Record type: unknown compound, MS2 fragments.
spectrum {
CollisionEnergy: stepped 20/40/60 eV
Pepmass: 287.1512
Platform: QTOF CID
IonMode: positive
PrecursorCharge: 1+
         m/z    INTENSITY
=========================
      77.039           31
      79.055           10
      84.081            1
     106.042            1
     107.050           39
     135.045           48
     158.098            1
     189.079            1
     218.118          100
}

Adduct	[M+H]+
Formula	C15H18N4O2
Smiles	C1CC(Cn2ccnn2)N(C(=O)c2ccoc2C2CC2)C1
Name	1-{[(2S)-1-(2-cyclopropylfuran-3-carbonyl)pyrrolidin-2-yl]methyl}-1H-1,2,3-triazole
